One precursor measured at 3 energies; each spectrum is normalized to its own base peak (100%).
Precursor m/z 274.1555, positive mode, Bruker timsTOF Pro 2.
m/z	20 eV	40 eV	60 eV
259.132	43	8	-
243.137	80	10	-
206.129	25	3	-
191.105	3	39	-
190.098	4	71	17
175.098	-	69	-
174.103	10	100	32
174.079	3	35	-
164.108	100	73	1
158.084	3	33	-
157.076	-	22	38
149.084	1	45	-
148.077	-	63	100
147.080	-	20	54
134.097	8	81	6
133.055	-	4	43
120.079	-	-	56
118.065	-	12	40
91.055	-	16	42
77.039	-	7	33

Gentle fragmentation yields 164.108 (C10H14NO+) as the main ion, while stronger fragmentation makes 148.077 (C9H10NO+) the main ion.
{"adduct": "[M+H]+", "fragments": "259.132 C14H17N3O2+, 243.137 C14H17N3O+, 206.129 C11H16N3O+, 190.098 C10H12N3O+, 174.103 C10H12N3+, 164.108 C10H14NO+, 149.084 C9H11NO+, 148.077 C9H10NO+", "formula": "C15H19N3O2", "smiles": "COc1c(C)ccc(NCc2noc(C3CC3)n2)c1C", "name": "N-[(5-cyclopropyl-1,2,4-oxadiazol-3-yl)methyl]-3-methoxy-2,4-dimethylaniline"}
